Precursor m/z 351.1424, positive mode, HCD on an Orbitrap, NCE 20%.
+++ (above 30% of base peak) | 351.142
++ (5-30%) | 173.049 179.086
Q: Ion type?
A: [M+H]+
Q: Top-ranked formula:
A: C17H17F3N4O
Q: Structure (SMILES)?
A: FC(F)(F)c1cc(N2CCC3(CCO3)CC2)nc(-c2ccncc2)n1
